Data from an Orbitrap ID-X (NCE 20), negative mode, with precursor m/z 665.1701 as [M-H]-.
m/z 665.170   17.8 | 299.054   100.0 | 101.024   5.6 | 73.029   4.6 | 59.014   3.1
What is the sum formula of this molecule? C30H34O17
Determine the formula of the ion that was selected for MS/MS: C30H33O17-
Telltale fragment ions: 59.014 = acetate or sugar cross-ring ion
Predicted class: Flavonoid glycosides
State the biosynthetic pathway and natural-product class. Shikimates and Phenylpropanoids; Flavonoids
Suggested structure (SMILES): COc1ccc(-c2cc(=O)c3c(O)cc(OC4OC(CO)C(O)C(O)C4OC4OC(COC(C)=O)C(O)C(O)C4O)c(O)c3o2)cc1
Library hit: 7-[2-O-(6-O-Acetyl-beta-D-allopyranosyl)-beta-D-glucopyranosyloxy]-5,8-dihydroxy-4'-methoxyflavone
Dominant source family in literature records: Lamiaceae
